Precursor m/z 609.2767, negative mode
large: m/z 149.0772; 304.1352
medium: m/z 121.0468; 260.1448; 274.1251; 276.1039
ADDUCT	[2M-H]-
FORMULA	C17H20FNO3
SMILES	CC1(C(=O)O)CCN(C(=O)C2(c3cccc(F)c3)CCC2)C1
INSTRUMENT	Bruker timsTOF Pro 2
COLLISION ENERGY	60 eV
CCS	238.7
